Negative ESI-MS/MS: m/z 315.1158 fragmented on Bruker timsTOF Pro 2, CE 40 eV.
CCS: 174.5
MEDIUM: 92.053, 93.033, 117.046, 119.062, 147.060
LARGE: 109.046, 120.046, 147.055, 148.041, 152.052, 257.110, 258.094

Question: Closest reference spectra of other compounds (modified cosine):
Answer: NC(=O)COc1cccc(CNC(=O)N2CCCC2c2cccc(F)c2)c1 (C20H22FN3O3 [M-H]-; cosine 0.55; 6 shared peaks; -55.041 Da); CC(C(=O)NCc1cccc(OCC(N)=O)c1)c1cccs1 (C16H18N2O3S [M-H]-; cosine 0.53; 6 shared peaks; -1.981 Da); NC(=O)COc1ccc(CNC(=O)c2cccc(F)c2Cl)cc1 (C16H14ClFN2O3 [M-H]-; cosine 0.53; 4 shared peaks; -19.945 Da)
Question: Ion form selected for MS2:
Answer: [M-H]-
Question: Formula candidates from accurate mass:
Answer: C17H17FN2O3 (+2.4 ppm), C15H22FO4P (-2.8 ppm), C9H21FN4O5S (+4.5 ppm), C12H26ClFN2S2 (+6.6 ppm); 54 CHNOPSFCl formulas within 10 ppm
Question: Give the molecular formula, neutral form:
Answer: C17H17FN2O3
Question: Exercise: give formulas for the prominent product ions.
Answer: 258.094 C15H13FNO2-; 257.110 C15H14FN2O-; 152.052 C8H7FNO-; 120.046 C7H6NO-; 109.046 C7H6F-
Question: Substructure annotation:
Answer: amide; benzene ring; aryl fluoride
Question: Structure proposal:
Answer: c1(CNC(=O)c2ccc(F)c(C)c2)cccc(OCC(N)=O)c1
